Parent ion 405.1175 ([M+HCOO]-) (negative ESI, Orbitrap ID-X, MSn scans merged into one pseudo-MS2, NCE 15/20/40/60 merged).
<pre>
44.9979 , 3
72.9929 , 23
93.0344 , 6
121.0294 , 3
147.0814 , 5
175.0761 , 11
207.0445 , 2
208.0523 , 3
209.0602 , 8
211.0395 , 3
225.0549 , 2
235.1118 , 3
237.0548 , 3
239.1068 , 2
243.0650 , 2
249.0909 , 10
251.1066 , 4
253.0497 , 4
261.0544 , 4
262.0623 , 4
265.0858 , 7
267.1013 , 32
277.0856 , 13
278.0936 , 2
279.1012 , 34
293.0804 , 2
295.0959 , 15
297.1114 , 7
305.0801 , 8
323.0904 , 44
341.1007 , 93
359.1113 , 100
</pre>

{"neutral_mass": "360.1209", "formula": "C19H20O7", "fragments": "359.1113 C19H19O7-, 341.1007 C19H17O6-, 323.0904 C19H15O5-, 295.0959 C18H15O4-, 279.1012 C18H15O3-, 277.0856 C18H13O3-, 267.1013 C17H15O3-, 175.0761 C11H11O2-", "class": "Benzenoids / Tetralins", "smiles": "c1cc(O)c2c(c1)C(=O)C13OC1(C(O)CC1(O)CC(C)CC(=O)C13)C2O"}
